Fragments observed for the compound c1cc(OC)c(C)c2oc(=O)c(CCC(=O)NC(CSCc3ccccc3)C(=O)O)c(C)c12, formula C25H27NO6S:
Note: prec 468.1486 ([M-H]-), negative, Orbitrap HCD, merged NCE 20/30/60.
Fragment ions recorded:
over 30% at m/z 123.0264 [C7H7S-].
5 to 30% at m/z 67.0182, 231.1011 [C14H15O3-], 257.0806 [C15H13O4-], 300.1219 [C17H18NO4-].
up to 5% at m/z 136.0395.
